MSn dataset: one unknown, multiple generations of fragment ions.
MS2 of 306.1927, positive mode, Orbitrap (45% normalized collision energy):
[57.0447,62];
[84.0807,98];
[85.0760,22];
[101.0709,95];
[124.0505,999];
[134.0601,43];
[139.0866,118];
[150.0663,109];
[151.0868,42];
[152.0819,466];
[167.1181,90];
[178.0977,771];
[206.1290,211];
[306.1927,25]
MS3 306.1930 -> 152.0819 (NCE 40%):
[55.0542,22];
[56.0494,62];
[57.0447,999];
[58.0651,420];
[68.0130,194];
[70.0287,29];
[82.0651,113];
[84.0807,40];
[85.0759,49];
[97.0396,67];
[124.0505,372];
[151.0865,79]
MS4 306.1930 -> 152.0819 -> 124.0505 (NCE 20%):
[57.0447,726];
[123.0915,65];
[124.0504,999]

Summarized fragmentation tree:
C15H24N5O2+ -(C8H14N2O)-> C7H10N3O+ -(C2H4)-> C5H6N3O+
{"adduct": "[M+H]+", "formula": "C15H23N5O2", "smiles": "CCOc1cc(N2CCC(N3CCCNC3=O)CC2)ncn1"}
